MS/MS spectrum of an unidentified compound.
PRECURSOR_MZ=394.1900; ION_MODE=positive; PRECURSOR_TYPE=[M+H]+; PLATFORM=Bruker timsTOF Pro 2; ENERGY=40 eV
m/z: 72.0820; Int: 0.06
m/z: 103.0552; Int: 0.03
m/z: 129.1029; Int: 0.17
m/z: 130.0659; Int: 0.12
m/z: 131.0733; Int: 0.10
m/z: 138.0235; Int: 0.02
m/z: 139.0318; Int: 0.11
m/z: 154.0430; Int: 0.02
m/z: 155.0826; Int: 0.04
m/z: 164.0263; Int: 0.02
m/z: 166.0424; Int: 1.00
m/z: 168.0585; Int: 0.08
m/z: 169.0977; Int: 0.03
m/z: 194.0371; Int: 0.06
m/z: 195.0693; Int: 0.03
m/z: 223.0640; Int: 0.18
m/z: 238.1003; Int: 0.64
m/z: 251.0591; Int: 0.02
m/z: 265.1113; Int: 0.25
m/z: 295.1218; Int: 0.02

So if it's [M+H]+, the molecule itself is 394.1900 - 1.0073 = 393.1827 Da.
Formula: C20H28ClN3O3, +2.0 ppm, RDBE 8 (one of 80 candidates at 10 ppm).
Candidate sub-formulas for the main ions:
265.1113 C14H18ClN2O+, loss of C6H11NO2
238.1003 C13H17ClNO+, loss of C7H12N2O2
223.0640 C11H12ClN2O+, loss of C9H17NO2
166.0424 C9H9ClN+, loss of C11H20N2O3
129.1029 C6H13N2O+, loss of C14H16ClNO2
Which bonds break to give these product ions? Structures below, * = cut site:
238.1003 *CN1CC(c2ccccc2Cl)OCC1(C)C
129.1029 *NCC(=O)N1CCCC1
Our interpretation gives 2-[2-(2-chlorophenyl)-5,5-dimethylmorpholin-4-yl]-N-[2-oxo-2-(pyrrolidin-1-yl)ethyl]acetamide (C20H28ClN3O3): CC1(C)COC(c2ccccc2Cl)CN1CC(=O)NCC(=O)N1CCCC1
